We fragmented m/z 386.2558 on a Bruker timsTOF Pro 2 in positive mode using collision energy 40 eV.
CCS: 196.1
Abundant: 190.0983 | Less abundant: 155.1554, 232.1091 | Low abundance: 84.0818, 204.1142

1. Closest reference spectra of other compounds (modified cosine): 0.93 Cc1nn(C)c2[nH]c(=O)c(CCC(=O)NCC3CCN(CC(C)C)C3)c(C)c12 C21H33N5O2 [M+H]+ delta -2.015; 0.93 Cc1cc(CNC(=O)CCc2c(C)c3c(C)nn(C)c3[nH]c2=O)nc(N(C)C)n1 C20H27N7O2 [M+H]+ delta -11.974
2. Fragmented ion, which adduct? [M+H]+
3. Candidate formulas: C21H31N5O2 (+1.9 ppm), C19H36N3O3P (-2.3 ppm), C20H35NO6 (+5.4 ppm), C18H35N5O2S (-6.8 ppm), C18H32F5N3 (-8.1 ppm); 31 CHNOPSFCl formulas within 10 ppm
4. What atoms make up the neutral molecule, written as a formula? C21H31N5O2
5. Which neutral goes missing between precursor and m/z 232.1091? C9H18N2
6. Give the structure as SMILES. Cc1nn(C)c2[nH]c(=O)c(CCC(=O)N3CCC(CN4CCCC4)C3)c(C)c12
